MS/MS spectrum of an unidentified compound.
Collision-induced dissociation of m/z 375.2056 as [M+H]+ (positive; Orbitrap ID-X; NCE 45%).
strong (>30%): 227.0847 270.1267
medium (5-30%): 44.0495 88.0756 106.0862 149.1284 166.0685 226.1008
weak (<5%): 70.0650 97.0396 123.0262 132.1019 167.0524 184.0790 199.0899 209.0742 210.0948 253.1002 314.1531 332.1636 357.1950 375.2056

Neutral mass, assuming [M+H]+: 375.2056 - 1.0073 = 374.1983 Da.
At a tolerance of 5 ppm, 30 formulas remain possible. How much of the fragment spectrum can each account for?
C15H32ClFN2O5 -0.1 ppm, 92%
C14H32FN2O6P +0.3 ppm, 84%
C17H23FN8O +1.2 ppm, 77%
C16H30N4O4S -1.2 ppm, 100%
C14H24F2N8O2 -1.9 ppm, 84%
Unlike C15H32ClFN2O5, C16H30N4O4S can explain m/z 166.0685, namely as C9H12NS+.
Most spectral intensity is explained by C16H30N4O4S; it sits at -1.2 ppm with RDBE 4.
Identify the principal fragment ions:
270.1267 C12H20N3O2S+, loss of C4H11NO2
227.0847 C10H15N2O2S+, loss of C6H16N2O2
226.1008 C10H16N3OS+, loss of C6H15NO3
88.0756 C4H10NO+, loss of C12H21N3O3S
44.0495 C2H6N+, loss of C14H25N3O4S
Fragment-to-structure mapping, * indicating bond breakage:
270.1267 *CCNC(=O)CCCCC1SCC2NC(=O)NC21
227.0847 *C(=O)CCCCC1SCC2NC(=O)NC21
88.0756 *CCOCCN
Identified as NCCOCCOCCNC(=O)CCCCC1SCC2NC(=O)NC21 (molecular formula C16H30N4O4S).
